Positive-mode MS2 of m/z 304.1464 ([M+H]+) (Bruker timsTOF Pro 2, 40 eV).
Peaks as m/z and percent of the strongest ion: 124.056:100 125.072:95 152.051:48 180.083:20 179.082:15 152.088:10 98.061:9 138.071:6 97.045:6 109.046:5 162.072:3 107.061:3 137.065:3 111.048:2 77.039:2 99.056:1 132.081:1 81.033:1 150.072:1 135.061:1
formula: C16H18FN3O2
smiles: Cc1ccc(NC(=O)CCn2cnc(C)c(C)c2=O)cc1F
